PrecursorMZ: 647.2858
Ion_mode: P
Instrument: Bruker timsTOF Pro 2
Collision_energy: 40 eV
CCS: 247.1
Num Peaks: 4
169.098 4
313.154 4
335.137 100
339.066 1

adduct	[2M+Na]+
formula	C18H20N2O3
smiles	CCN1CCN(CCOc2ccc3ccccc3c2)C(=O)C1=O
